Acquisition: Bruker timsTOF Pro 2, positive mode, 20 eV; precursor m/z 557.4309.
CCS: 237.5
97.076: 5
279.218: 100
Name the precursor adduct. [2M+H]+. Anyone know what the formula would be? C15H26N4O. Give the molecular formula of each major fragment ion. 279.218 C15H27N4O+, 97.076 C5H9N2+. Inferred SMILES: Cc1n[nH]c(C)c1CNC(=O)N1CCC(C)CC(C)C1. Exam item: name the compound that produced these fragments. N-[(3,5-dimethyl-1H-pyrazol-4-yl)methyl]-3,5-dimethylazepane-1-carboxamide.
